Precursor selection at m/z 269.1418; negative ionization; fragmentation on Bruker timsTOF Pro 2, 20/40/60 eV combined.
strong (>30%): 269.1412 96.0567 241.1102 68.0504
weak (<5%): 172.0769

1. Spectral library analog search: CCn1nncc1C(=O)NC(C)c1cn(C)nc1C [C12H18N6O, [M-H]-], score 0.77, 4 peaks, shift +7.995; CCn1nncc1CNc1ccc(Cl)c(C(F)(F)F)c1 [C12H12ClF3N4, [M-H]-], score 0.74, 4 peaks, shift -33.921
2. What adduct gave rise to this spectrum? [M-H]-
3. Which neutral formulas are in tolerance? C13H23N2O2P (-2.4 ppm), C15H18N4O (+3.8 ppm), C9H20F2N4O3 (-4.7 ppm); 16 CHNOPSFCl formulas within 10 ppm
4. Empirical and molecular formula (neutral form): C15H18N4O
5. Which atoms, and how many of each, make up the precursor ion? C15H17N4O-
6. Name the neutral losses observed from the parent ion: C2H4 (ethylene) to 241.1102
7. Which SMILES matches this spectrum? CCn1nncc1C(=O)NCC1Cc2ccccc2C1
